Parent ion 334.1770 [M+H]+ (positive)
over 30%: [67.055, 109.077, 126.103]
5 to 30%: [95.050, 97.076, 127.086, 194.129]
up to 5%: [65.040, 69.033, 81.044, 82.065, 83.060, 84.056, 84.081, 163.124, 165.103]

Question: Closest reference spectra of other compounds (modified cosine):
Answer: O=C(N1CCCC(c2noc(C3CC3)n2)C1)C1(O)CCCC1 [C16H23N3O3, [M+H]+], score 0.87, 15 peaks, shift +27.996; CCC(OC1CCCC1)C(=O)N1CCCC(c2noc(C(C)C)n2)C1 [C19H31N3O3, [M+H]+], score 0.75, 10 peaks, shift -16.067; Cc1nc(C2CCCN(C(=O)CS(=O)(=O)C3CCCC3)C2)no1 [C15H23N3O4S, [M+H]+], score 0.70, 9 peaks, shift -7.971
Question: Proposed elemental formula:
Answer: C17H23N3O4
Question: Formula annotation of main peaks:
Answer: 126.103 C6H12N3+; 109.077 C6H9N2+; 67.055 C5H7+
Question: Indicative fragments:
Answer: 84.081 = tetrahydropyridinium (piperidine type)
Question: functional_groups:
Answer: carboxylic acid, amide, piperidine
Question: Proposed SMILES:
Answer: O=C(O)C1CCC(C(=O)N2CCCC(c3noc(C4CC4)n3)C2)C1
Question: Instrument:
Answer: Bruker timsTOF Pro 2
Question: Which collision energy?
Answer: 60 eV
Question: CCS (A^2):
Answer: 178.3
